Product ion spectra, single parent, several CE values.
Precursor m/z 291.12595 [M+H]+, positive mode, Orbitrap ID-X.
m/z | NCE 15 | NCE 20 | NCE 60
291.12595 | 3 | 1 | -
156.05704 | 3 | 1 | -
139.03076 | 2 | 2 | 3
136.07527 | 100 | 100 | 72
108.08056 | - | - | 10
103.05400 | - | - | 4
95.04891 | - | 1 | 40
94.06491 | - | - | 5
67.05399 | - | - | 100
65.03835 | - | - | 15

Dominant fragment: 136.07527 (C8H10NO+) at low energy, 67.05399 (C5H7+) at high energy.
{"fragments": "136.07527 C8H10NO+, 95.04891 C6H7O+, 67.05399 C5H7+, 65.03835 C5H5+", "formula": "C16H19ClN2O", "smiles": "C1CCc2oc(C)nc2C1NC(C)c1ccccc1Cl"}
